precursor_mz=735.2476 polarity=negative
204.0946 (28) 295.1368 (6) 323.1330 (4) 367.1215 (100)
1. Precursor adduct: [2M-H]-
2. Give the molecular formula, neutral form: C19H17FN4O3
3. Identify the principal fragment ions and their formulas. 367.1215 C19H16FN4O3-; 295.1368 C17H16FN4-; 204.0946 C11H11FN3-
4. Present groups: carboxylic acid; amide; benzene ring; aryl fluoride
5. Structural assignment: CC(C)c1nc(C(=O)Nc2ccccc2C(=O)O)nn1-c1cccc(F)c1
6. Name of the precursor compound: 2-[1-(3-fluorophenyl)-5-(propan-2-yl)-1H-1,2,4-triazole-3-amido]benzoic acid
7. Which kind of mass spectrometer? Bruker timsTOF Pro 2
8. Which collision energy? stepped 20/40/60 eV
9. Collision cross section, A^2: 253.9
